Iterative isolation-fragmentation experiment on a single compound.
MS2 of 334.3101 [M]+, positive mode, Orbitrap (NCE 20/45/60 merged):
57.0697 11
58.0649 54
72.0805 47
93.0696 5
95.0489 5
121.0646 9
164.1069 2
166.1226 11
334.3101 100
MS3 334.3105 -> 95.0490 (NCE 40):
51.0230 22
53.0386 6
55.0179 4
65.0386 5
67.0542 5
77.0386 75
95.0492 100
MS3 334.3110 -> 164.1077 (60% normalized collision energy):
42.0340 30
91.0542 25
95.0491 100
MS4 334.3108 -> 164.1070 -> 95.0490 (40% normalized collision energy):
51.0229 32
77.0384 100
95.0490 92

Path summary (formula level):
C22H40NO+ -(C16H33N)-> C6H7O+
C22H40NO+ -(C12H26)-> C10H14NO+ -(C4H7N)-> C6H7O+
- Which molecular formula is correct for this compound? C22H40NO+
- Compound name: Domiphen
- SMILES: CCCCCCCCCCCC[N+](C)(C)CCOc1ccccc1
